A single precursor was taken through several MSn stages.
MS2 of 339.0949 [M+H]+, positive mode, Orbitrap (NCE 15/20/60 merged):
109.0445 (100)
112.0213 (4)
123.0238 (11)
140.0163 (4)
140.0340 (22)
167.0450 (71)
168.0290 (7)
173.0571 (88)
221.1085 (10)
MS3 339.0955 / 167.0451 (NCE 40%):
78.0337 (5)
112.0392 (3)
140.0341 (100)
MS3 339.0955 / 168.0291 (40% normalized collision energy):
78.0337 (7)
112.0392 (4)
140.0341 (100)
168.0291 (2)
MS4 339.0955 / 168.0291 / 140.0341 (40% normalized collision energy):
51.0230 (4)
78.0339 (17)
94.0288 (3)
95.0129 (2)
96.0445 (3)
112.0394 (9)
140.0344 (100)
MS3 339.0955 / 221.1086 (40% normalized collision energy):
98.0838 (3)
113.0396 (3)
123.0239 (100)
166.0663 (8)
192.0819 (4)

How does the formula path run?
C16H14F3N2O3+, minus C9H7F3 gives C7H7N2O3+
{"formula": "C16H13F3N2O3", "smiles": "O=C(O)c1ccc(C(=O)NC(CC(F)(F)F)c2ccccc2)nc1"}
